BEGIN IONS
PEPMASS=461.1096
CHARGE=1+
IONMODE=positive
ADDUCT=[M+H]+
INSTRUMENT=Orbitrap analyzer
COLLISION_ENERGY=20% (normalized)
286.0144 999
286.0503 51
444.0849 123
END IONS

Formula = C18H19F3N4O5S
Fragments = 444.0849 C18H17F3N3O5S+; 286.0144 C12H7F3NO2S+
Smiles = Cc1nc(-c2ccc(OC(F)(F)F)cc2)sc1C(=O)NC(CCCNC(N)=O)C(=O)O
